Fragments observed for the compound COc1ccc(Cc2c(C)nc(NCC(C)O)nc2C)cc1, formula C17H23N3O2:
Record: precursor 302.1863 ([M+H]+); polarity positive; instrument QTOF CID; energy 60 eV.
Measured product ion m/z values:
{"Mz": [121.0652,176.1188,148.0879,240.1503,160.0860,136.0886,149.1077,135.0922],
 "y": [1000,773,690,537,398,378,332,296],
 "annotation": ["C8H9O+","C10H14N3+","C8H10N3+","C15H18N3+","C9H10N3+","C7H10N3+","C9H13N2+","C8H11N2+"]}
CCS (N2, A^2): 176.5
